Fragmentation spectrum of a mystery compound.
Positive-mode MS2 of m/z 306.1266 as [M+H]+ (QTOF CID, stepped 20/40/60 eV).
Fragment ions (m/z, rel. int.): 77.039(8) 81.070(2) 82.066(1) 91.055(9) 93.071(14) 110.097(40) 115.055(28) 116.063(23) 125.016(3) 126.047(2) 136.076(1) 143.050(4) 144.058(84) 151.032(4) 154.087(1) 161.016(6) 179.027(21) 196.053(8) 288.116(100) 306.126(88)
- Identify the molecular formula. C17H20ClNO2
- Compound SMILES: O=C(C1CC1c1cccc(Cl)c1)N1CCC2CCC(O)C21
